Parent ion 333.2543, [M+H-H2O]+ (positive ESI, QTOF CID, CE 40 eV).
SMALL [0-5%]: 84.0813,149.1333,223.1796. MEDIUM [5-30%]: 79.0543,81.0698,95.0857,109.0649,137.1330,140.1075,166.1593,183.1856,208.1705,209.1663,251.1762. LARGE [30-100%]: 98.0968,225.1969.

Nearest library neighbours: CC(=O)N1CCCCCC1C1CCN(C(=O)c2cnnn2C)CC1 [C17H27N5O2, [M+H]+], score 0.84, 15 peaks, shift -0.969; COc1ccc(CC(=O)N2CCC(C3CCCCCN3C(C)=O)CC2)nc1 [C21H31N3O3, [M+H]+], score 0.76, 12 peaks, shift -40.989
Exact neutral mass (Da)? 350.2569
Empirical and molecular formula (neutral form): C20H34N2O3
Deduced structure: CC(=O)N1CCCCCC1C1CCN(C(=O)CC2(O)CCCC2)CC1
Which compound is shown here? 1-[4-(1-acetylazepan-2-yl)piperidin-1-yl]-2-(1-hydroxycyclopentyl)ethan-1-one
